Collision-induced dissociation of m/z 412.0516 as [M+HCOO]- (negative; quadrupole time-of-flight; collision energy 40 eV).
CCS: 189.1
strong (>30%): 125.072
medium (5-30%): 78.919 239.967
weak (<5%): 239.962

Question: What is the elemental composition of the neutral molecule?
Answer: C15H18BrN3O3
Question: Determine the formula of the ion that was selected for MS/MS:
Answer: C16H19BrN3O5-
Question: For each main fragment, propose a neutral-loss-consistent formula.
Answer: 239.967 C9H7BrNO2-; 125.072 C6H9N2O-; 78.919 Br-
Question: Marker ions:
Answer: 78.919 = bromide
Question: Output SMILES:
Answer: COc1ccc(Br)cc1CNC(=O)N1CC(=O)N(C2CC2)C1
